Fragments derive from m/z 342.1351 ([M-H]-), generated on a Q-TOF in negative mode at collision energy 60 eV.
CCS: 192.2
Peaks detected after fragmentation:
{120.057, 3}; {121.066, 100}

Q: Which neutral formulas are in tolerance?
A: C11H23ClFN5O4 (+0.3 ppm), C19H21NO5 (+1.2 ppm), C11H25N3O7S (+3.1 ppm), C9H20ClF2N9O (-6.9 ppm), C19H22ClN3O (-8.1 ppm); 54 CHNOPSFCl formulas within 10 ppm
Q: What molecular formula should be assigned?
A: C19H21NO5
Q: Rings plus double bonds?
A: 10
Q: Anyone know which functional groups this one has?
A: carboxylic acid, amide, benzene ring, piperidine, furan
Q: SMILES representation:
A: Cc1cccc(C)c1OC1CCN(C(=O)c2ccc(C(=O)O)o2)CC1
